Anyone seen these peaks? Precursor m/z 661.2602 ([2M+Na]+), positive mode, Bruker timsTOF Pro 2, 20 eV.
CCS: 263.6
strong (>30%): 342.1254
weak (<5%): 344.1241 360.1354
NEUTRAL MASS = 319.1354
FORMULA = C16H21N3O2S
